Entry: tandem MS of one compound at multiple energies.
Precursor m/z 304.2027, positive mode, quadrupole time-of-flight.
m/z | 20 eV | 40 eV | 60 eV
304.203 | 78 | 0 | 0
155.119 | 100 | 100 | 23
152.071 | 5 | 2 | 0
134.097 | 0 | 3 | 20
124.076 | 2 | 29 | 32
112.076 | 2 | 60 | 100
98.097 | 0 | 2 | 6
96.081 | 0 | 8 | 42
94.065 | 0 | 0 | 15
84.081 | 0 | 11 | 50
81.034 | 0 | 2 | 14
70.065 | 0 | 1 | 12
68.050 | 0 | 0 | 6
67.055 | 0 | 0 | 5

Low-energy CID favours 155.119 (C8H15N2O+), whereas high-energy CID favours 112.076 (C6H10NO+).
Q: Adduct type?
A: [M+H]+
Q: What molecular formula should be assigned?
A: C17H25N3O2
Q: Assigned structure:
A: C1C(C(=O)NC)CCCN1CC(=O)Nc1cccc(CC)c1
